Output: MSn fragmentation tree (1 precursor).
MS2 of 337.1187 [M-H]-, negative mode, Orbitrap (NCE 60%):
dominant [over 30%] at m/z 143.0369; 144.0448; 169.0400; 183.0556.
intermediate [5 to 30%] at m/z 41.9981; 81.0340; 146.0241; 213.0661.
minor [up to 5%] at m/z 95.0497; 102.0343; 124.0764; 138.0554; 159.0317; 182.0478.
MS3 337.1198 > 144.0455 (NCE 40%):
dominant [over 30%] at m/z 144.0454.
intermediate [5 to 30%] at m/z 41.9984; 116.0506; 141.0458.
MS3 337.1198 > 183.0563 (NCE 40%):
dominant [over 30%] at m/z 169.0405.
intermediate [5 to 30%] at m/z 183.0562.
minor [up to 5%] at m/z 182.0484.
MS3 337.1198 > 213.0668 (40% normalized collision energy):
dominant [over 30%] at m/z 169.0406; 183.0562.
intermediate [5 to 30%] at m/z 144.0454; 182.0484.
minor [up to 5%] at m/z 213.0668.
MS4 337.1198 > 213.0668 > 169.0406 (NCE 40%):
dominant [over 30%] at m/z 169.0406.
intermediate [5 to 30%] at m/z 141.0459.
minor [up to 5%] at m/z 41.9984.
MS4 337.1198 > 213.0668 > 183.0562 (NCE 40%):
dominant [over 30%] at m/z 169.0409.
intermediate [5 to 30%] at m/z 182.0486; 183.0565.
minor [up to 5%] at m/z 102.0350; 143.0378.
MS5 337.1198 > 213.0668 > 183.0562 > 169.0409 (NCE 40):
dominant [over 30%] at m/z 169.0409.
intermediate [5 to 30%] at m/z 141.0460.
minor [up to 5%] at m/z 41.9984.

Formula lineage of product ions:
C19H17N2O4- -(C10H11NO3)-> C9H6NO-
C19H17N2O4- -(C8H10O3)-> C11H7N2O-
C19H17N2O4- -(C7H8O2)-> C12H9N2O2- -(C2H4O)-> C10H5N2O-
C19H17N2O4- -(C7H8O2)-> C12H9N2O2- -(CH2O)-> C11H7N2O- -(CH2)-> C10H5N2O-
1. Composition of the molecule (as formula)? C19H18N2O4
2. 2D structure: C1CN(C(=O)c2c[nH]c(=O)c3ccccc23)C(c2ccc(C)o2)CO1
